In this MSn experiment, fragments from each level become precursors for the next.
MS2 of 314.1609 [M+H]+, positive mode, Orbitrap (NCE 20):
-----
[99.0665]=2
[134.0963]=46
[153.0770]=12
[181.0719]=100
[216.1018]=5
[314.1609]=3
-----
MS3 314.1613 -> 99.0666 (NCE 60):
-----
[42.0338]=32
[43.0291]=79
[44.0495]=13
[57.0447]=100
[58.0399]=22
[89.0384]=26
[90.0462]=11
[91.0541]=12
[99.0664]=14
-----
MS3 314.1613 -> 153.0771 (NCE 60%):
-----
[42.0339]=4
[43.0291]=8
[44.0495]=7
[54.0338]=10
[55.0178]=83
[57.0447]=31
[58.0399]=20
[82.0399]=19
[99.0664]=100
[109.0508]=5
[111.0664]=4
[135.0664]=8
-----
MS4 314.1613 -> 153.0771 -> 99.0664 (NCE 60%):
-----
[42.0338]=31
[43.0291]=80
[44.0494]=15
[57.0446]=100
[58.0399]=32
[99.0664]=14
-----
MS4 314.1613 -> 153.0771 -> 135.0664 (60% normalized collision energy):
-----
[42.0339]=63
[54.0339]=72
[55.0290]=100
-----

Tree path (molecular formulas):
C16H20N5O2+ -(C13H13NO2)-> C3H7N4+
C16H20N5O2+ -(C10H11NO)-> C6H9N4O+ -(C3H2O)-> C3H7N4+
C16H20N5O2+ -(C10H11NO)-> C6H9N4O+ -(H2O)-> C6H7N4+
1. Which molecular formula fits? C16H19N5O2
2. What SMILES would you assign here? CCc1ccccc1N1CC(C(=O)Nc2n[nH]c(C)n2)CC1=O
